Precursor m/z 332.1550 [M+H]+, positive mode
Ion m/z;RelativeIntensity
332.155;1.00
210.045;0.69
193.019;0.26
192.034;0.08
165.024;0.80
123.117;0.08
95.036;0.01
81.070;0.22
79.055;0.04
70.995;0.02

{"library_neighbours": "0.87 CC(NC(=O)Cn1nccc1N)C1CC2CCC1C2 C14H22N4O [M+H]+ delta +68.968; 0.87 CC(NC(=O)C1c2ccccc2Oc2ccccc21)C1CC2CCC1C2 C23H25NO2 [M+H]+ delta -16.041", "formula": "C16H21N5OS", "fragments": "210.045 C7H8N5OS+; 193.019 C7H5N4OS+; 192.034 C7H6N5S+; 165.024 C6H5N4S+; 123.117 C9H15+; 81.070 C6H9+; 79.055 C6H7+", "groups": "amide, thiazole", "smiles": "CC(NC(=O)Cc1csc(-c2nnc[nH]2)n1)C1CC2CCC1C2", "instrument": "Bruker timsTOF Pro 2", "collision_energy": "20/40/60 eV combined", "ccs": "185.5"}
